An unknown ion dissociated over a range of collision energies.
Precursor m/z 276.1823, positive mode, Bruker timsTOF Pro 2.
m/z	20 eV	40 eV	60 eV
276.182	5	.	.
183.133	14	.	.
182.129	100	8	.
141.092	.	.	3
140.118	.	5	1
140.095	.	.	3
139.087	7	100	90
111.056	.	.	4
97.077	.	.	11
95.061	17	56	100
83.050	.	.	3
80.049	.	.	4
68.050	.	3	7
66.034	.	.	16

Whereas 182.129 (C9H16N3O+) is the most intense fragment under gentle conditions, 95.061 (C5H7N2+) prevails under harsh ones.
1. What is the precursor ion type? [M+H]+
2. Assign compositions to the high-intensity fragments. 182.129 C9H16N3O+, 139.087 C7H11N2O+, 97.077 C5H9N2+, 95.061 C5H7N2+, 66.034 C4H4N+
3. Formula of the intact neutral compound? C14H21N5O
4. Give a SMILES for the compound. Cc1nnc(C2CCCN(Cc3c[nH]nc3C)C2C)o1
5. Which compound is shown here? (2S,3S)-2-methyl-3-(5-methyl-1,3,4-oxadiazol-2-yl)-1-[(3-methyl-1H-pyrazol-4-yl)methyl]piperidine
